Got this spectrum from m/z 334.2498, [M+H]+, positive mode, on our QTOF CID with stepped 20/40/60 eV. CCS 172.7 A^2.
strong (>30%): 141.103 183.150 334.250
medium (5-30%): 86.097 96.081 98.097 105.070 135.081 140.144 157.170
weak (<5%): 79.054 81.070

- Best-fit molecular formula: C19H31N3O2
- Can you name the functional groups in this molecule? methoxy, tertiary amine, urea, benzene ring, piperidine
- Report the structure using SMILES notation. COc1ccc(CCNC(=O)NCC2CCCN(C(C)C)C2)cc1
